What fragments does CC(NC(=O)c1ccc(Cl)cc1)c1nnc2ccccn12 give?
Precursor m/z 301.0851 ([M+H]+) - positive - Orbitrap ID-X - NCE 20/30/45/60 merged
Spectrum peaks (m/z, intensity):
120.0556 (100)
301.0850 (89)
138.9945 (51)
93.0444 (22)
146.0712 (20)
96.0442 (8)
134.0960 (5)
129.0097 (4)
105.0698 (3)
